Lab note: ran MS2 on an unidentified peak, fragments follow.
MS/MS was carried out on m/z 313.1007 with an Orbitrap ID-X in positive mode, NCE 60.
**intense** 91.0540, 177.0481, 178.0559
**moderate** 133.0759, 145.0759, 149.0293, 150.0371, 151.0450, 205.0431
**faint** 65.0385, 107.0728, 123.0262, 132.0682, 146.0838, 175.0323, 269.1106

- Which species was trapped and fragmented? [M+H]+
- Elemental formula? C17H16N2O2S
- Structure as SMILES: Cc1cc(C)c2c(N)c(C(=O)OCc3ccccc3)sc2n1
